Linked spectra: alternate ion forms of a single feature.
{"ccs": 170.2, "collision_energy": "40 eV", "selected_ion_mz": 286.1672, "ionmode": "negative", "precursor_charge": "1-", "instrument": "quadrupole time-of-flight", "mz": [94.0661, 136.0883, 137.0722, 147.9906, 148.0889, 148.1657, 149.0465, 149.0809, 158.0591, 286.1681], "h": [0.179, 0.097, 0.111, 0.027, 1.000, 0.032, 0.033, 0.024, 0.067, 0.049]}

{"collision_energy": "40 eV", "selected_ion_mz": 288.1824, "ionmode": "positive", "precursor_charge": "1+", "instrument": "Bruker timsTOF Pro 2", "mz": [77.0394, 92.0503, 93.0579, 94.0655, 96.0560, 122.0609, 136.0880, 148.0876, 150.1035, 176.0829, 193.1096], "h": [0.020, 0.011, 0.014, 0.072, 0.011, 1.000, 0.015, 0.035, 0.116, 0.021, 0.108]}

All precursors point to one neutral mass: 287.1745 from 286.1672 as [M-H]-, 287.1751 from 288.1824 as [M+H]+.
{"formula": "C15H21N5O", "fragments": "from the [M+H]+ precursor, 193.1096 C9H13N4O+; 150.1035 C8H12N3+; 148.0876 C8H10N3+; 122.0609 C7H8NO+; 94.0655 C6H8N+", "smiles": "Cc1nc(C2CCCCN2C(=O)c2c(C)ccn2C)n[nH]1", "name": "1-(1,3-dimethyl-1H-pyrrole-2-carbonyl)-2-(5-methyl-1H-1,2,4-triazol-3-yl)piperidine"}
